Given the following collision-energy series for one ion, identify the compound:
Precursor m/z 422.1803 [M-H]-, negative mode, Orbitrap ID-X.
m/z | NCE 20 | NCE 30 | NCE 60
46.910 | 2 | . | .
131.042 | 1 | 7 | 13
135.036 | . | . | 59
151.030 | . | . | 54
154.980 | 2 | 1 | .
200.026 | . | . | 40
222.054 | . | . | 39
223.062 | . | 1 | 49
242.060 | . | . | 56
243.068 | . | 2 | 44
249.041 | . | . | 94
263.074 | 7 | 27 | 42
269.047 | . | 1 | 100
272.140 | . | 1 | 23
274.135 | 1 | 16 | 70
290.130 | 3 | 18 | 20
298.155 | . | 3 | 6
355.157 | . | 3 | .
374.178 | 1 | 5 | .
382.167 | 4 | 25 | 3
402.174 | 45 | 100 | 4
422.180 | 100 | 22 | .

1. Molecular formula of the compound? C20H24F3N5O2
2. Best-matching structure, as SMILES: CC1CCCCN1CC(=O)Nc1ccc(F)c(NC(=O)c2cnn(C)c2C(F)F)c1
